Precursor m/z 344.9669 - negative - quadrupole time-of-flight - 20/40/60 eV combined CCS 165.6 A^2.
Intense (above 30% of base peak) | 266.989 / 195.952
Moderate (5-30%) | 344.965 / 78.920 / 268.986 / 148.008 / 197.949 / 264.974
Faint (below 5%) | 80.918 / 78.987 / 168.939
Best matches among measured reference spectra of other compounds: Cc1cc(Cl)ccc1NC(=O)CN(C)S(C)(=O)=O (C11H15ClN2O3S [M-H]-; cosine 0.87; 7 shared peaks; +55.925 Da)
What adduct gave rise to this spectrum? [M-H]-
So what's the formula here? C10H11BrN4O3S
Fragment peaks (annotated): 266.989 C9H8BrN4O-; 195.952 C6H3BrN3-; 78.920 Br-
Motif-indicating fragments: 78.920 = bromide
Suggested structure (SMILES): CN(CC(=O)Nc1ccc(Br)c(C#N)n1)S(C)(=O)=O
Best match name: N-(5-bromo-6-cyanopyridin-2-yl)-2-(N-methylmethanesulfonamido)acetamide
